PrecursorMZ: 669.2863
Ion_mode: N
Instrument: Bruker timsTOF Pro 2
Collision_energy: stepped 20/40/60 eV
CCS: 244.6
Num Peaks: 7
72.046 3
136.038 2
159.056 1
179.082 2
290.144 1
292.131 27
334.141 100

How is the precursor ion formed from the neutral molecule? [2M-H]-
Neutral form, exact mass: 335.1481
Elemental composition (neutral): C16H21N3O5
2D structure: CC(=O)N(CC(=O)O)CC1CN(C(=O)c2cncc(C)c2)CCO1
